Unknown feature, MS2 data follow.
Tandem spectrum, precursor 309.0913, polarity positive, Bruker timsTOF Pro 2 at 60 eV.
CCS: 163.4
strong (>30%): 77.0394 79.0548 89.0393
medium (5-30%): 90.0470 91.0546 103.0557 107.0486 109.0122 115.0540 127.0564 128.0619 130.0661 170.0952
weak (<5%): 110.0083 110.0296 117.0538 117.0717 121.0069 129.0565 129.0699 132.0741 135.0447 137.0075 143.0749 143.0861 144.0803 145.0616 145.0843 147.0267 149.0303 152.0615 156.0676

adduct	[M+H]+
fragments	103.0557 C8H7+, 90.0470 C7H6+, 89.0393 C7H5+, 79.0548 C6H7+, 77.0394 C6H5+
diagnostic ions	91.0546 = benzyl/tropylium, 77.0394 = phenyl
formula	C14H16N2O4S
smiles	C=CCN(CCC#N)S(=O)(=O)c1cccc(CC(=O)O)c1
